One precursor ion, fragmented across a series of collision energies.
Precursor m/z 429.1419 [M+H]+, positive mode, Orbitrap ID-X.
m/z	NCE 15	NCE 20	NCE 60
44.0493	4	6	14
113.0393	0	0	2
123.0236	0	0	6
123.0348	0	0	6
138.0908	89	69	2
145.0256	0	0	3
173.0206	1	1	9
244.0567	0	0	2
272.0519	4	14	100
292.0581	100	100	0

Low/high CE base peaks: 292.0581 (C15H9F3NO2+) / 272.0519 (C15H8F2NO2+).
1. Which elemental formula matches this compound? C23H19F3N2O3
2. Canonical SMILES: O=C(NCCOc1ccccc1)c1ccccc1NC(=O)c1ccccc1C(F)(F)F
